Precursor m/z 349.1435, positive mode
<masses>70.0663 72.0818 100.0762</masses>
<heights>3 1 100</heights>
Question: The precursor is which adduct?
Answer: [M+H]+
Question: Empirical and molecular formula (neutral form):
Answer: C17H21ClN4O2
Question: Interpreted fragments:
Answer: 100.0762 C5H10NO+, 70.0663 C4H8N+
Question: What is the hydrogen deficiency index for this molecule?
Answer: 9
Question: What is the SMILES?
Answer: N#Cc1ccc(N2CCN(C(=O)CN3CCOCC3)CC2)c(Cl)c1
Question: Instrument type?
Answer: Bruker timsTOF Pro 2
Question: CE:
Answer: 40 eV
Question: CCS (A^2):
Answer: 191.9
